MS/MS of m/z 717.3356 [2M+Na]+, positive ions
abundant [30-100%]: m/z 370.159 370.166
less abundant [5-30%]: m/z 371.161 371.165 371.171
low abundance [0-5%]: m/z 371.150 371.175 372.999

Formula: C20H21N5O
Instrument: Bruker timsTOF Pro 2
Collision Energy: 40 eV
Ccs: 254.0
